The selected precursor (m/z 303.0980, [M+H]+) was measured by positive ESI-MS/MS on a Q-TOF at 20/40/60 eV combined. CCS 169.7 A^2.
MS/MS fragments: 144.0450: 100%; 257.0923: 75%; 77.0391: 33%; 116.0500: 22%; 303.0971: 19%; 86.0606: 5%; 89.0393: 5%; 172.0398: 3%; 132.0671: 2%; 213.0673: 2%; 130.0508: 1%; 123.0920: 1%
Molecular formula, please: C15H14N2O5. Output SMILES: c1cccc(-c2cc(C(=O)N3CCOC(C(=O)O)C3)on2)c1. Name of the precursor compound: 4-(3-phenyl-1,2-oxazole-5-carbonyl)morpholine-2-carboxylic acid.
